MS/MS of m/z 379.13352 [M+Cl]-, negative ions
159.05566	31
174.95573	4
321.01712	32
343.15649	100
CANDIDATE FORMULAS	C21H20N4O (+1.2 ppm), C14H26F2O7 (-1.6 ppm), C13H24F4N4S (-4.8 ppm); 30 CHNOPSFCl formulas within 5 ppm
FORMULA	C21H20N4O
FRAGMENTS	343.15649 C21H19N4O-; 159.05566 C9H7N2O-
SMILES	Cn1nccc1-c1ccc(CCNC(=O)c2cc3ccccc3[nH]2)cc1
INSTRUMENT	Orbitrap ID-X
COLLISION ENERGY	20% (normalized)
